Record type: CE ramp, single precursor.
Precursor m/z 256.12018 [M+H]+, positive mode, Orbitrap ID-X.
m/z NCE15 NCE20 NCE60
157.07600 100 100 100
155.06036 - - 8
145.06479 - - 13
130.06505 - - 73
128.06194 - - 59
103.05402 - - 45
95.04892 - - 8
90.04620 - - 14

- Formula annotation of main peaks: 157.07600 C10H9N2+; 90.04620 C7H6+
- Best-fit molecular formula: C13H13N5O
- Write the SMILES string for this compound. OCc1cn(Cc2ccc(-n3cccn3)cc2)nn1
